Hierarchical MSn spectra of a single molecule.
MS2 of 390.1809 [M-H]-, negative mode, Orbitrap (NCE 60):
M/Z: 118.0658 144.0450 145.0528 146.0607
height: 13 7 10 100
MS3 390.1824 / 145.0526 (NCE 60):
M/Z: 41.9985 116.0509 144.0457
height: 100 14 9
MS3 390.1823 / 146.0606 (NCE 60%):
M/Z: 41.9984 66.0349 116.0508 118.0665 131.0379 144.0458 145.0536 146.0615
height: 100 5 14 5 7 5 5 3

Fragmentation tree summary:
C23H24N3O3-, minus C14H17N2O2 gives C9H7NO-
C23H24N3O3-, minus C14H16N2O2 gives C9H8NO-
{"formula": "C23H25N3O3", "smiles": "Cc1ccc(C(=O)N2CCC(NC(=O)Cc3ccc4c(c3)NC(=O)C4)CC2)cc1"}
